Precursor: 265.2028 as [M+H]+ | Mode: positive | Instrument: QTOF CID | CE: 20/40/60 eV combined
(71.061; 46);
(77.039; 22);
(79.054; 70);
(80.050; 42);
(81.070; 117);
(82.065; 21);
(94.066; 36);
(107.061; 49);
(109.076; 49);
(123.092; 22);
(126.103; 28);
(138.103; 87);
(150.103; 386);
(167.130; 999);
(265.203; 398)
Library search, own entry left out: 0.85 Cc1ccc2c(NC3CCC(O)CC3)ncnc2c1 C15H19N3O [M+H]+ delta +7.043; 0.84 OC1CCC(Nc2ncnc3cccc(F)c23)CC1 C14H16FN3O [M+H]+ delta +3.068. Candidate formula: C14H24N4O. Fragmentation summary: 167.130 C8H15N4+; 150.103 C8H12N3+; 81.070 C6H9+. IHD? 5. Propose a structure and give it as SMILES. Cc1cc(CNC2(CO)CCCC2)nc(N(C)C)n1.
